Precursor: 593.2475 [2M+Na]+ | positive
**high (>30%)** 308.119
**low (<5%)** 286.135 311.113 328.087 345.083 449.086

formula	C13H17F2N3O2
rdbe	6
instrument	Bruker timsTOF Pro 2
collision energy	20 eV
ccs	233.1
